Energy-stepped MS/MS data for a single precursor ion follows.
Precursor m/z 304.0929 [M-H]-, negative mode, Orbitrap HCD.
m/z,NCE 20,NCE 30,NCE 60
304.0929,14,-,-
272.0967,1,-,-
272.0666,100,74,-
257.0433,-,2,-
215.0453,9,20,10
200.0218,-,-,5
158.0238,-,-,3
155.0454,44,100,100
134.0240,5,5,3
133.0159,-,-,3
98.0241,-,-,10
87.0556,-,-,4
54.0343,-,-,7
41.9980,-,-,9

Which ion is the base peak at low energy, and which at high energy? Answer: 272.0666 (C13H10N3O4-) and 155.0454 (C6H7N2O3-), respectively.
formula	C14H15N3O5
smiles	COC(=O)Nc1cccc(Oc2cc(=O)n(C)c(=O)n2C)c1
name	methyl 3-[(1,3-dimethyl-2,6-dioxo-1,2,3,6-tetrahydro-4-pyrimidinyl)oxy]phenylcarbamate
